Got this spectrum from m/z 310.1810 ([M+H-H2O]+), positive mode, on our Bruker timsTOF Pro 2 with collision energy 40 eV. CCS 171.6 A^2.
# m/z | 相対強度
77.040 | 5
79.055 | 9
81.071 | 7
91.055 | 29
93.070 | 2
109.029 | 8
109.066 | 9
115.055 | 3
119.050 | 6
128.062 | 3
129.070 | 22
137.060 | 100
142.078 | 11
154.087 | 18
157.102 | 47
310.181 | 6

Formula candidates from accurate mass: C20H25NO3 (+2.6 ppm), C12H30ClN5OS (-5.1 ppm), C15H26ClN5O (+5.2 ppm), C17H29NO3S (-7.7 ppm), C13H30FN3OS2 (+8.7 ppm); 27 CHNOPSFCl formulas within 10 ppm
Composition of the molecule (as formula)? C20H25NO3
PRECURSOR_FORMULA: C20H24NO2+
Fragment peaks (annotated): 157.102 C12H13+, 137.060 C8H9O2+, 91.055 C7H7+
Structure, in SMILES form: CC(C)c1ccoc1C(=O)NCC1(O)C2C3CC4C5C3CC2C5C41
